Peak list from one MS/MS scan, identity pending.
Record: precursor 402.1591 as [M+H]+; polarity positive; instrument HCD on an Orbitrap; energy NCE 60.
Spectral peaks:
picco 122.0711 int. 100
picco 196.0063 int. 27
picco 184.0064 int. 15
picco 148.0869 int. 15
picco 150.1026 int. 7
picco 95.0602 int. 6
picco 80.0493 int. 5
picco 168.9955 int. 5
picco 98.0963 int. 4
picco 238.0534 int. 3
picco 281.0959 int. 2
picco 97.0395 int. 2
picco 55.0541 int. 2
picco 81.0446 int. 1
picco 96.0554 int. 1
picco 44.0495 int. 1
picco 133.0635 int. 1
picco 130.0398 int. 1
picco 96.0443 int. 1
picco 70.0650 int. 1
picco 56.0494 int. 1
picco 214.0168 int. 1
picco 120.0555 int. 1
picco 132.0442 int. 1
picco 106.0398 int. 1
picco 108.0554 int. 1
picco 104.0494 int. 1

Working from [M+H]+: M = 402.1591 - 1.0073 = 401.1518 Da.
Of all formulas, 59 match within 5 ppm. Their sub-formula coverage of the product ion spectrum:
C17H25F2N5S2 -0.3 ppm, 98%
C19H23N5O3S -0.8 ppm, 100%
C20H24N3O4P +3.4 ppm, 100%
Fragment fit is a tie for C19H23N5O3S and C20H24N3O4P. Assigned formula C19H23N5O3S (-0.8 ppm, RDBE 11).
Assigned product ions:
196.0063 C8H6NO3S+, loss of C11H18N4
184.0064 C7H6NO3S+, loss of C12H18N4
150.1026 C8H12N3+, loss of C11H12N2O3S
148.0869 C8H10N3+, loss of C11H14N2O3S
122.0711 C6H8N3+, loss of C13H16N2O3S
Fragment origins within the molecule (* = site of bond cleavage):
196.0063 *CN1C(=O)c2ccccc2S1(=O)=O
184.0064 *N1C(=O)c2ccccc2S1(=O)=O
150.1026 *CCN(CC*)c1ncccn1
148.0869 *CCN(CC*)c1ncccn1
Which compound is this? Ipsapirone, C19H23N5O3S, SMILES O=C1c2ccccc2S(=O)(=O)N1CCCCN1CCN(c2ncccn2)CC1.
